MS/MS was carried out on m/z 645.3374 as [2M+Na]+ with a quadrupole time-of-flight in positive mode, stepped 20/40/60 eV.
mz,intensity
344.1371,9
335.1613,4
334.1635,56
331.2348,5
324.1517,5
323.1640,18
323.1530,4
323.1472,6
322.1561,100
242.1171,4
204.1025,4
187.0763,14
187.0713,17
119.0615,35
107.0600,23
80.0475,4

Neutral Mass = 311.1746
Formula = C17H21N5O
Fragments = 334.1635 C17H21N5NaO+; 119.0615 C7H7N2+; 107.0600 C6H7N2+
Smiles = CCn1nc(C)cc1C(=O)Nc1nc2cc(C)ccc2n1CC
